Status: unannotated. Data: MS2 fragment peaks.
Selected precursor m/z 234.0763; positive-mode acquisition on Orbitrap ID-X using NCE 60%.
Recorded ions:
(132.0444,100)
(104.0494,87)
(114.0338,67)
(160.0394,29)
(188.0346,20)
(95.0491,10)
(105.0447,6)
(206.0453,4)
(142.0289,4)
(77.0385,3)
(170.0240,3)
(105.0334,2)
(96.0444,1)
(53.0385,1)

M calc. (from [M+H]+): 234.0763 - 1.0073 = 233.0690 Da
A 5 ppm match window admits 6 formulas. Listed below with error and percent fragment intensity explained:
C12H11NO4 +0.9 ppm, 97%
C10H13F2NOS +1.9 ppm, 38%
C7H12ClN5O2 +4.6 ppm, 51%
C13H7N5 -4.8 ppm, 49%
Flag: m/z 114.0338 has no C7H12ClN5O2-derived formula; C12H11NO4 gives C8H4N+.
Chosen: C12H11NO4. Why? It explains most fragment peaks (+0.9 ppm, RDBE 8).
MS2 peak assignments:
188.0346 C10H6NO3+, loss of ethanol (C2H6O)
160.0394 C9H6NO2+, loss of C3H6O2
132.0444 C8H6NO+, loss of C4H6O3
114.0338 C8H4N+, loss of C4H8O4
104.0494 C7H6N+, loss of C5H6O4
Substructure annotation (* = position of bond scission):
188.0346 *C(=O)C1C(=O)C(=O)Nc2ccccc21
160.0394 *C1C(=O)C(=O)Nc2ccccc21
So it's CCOC(=O)C1C(=O)C(=O)Nc2ccccc21, which fits C12H11NO4.
Chemical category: Quinolines and derivatives / Quinolones and derivatives
